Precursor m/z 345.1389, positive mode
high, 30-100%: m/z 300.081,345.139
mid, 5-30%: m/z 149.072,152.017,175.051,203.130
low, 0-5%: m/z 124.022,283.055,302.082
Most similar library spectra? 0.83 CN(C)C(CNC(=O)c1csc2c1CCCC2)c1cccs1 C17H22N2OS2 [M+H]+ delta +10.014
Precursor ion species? [M+H]+
Computed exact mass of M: 344.1307
Candidate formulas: C12H24O11 (-0.7 ppm), C17H20N4O2S (+2.7 ppm), C13H20N4O7 (-4.6 ppm), C11H20ClF3N6O (-6.7 ppm), C9H18F6N4O3 (+9.6 ppm); 73 CHNOPSFCl formulas within 10 ppm
Elemental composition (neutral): C17H20N4O2S
Best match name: N-{5-carbamoyl-2-[(dimethylamino)methyl]phenyl}-4-cyclopropyl-1,3-thiazole-5-carboxamide
Predicted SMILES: CN(C)Cc1ccc(C(N)=O)cc1NC(=O)c1scnc1C1CC1
Instrument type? Bruker timsTOF Pro 2
Collision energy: 20 eV
CCS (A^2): 185.7
